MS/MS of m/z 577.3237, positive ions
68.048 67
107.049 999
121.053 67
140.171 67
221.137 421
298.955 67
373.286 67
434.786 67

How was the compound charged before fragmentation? [2M+H]+
Give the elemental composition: C15H20N4O2
Write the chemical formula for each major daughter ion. 121.053 C5H5N4+; 107.049 C7H7O+; 68.048 C4H6N+
SMILES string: CC(CCc1ccc(O)cc1)NC(=O)CCn1ccnn1
Instrument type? Bruker timsTOF Pro 2
Collision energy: 60 eV
Collision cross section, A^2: 228.0
